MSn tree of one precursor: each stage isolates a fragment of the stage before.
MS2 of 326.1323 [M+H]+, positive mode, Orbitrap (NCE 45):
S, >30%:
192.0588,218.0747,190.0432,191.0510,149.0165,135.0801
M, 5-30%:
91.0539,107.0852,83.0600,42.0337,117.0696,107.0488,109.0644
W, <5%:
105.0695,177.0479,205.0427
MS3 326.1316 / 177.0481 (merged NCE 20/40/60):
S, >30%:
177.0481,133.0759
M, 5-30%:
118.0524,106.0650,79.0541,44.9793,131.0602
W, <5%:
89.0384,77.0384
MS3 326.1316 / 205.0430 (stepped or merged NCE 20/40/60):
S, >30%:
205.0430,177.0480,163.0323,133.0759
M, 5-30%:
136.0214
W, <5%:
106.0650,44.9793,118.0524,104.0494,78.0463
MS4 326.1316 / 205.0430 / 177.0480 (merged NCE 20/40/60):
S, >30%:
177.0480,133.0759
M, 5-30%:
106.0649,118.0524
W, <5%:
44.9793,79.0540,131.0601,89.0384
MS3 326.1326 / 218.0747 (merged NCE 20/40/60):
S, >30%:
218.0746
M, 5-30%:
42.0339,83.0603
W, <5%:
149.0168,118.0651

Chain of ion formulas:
C18H20N3OS+, minus C8H11N gives C10H9N2OS+, minus CO gives C9H9N2S+
C18H20N3OS+, minus C7H8O gives C11H12N3S+
FORMULA	C18H19N3OS
SMILES	Cc1ccccc1OCCSc1nnc(C)n1-c1ccccc1
